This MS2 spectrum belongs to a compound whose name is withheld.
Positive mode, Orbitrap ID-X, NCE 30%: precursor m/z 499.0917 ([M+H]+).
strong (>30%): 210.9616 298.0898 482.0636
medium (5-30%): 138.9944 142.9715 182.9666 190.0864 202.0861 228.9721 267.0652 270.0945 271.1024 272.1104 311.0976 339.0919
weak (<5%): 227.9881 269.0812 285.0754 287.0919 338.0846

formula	C25H23ClN2O3S2
rdbe	15
smiles	s1ccc(C2(c3ccc(N4CCOCC4)cc3)CC(O)=C(Sc3ccccc3Cl)C(=O)N2)c1
name	GNE-140
